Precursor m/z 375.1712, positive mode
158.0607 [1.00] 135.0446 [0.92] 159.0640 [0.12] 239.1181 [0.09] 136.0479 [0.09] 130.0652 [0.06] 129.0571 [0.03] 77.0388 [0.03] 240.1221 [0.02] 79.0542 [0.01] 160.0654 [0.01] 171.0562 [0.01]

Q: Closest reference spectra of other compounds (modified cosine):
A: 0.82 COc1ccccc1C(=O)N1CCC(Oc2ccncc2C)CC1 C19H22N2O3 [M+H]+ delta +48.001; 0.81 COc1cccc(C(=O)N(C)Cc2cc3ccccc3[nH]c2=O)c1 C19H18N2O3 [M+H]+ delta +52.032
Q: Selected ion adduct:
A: [M+H]+
Q: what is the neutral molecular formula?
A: C23H22N2O3
Q: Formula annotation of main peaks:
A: 239.1181 C15H15N2O+, 158.0607 C10H8NO+, 135.0446 C8H7O2+, 130.0652 C9H8N+
Q: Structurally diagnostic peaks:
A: 135.0446 = methylenedioxybenzyl or methoxybenzoyl, 77.0388 = phenyl
Q: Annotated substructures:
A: amide; benzene ring; pyridine
Q: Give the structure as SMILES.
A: O=C(c1cccc2ncccc12)N(Cc1ccc2c(c1)OCO2)C1CCCC1
Q: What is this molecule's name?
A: N-[(1,3-dioxaindan-5-yl)methyl]-N-cyclopentylquinoline-5-carboxamide
Q: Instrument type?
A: Bruker timsTOF Pro 2
Q: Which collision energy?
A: 40 eV
Q: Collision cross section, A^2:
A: 185.6
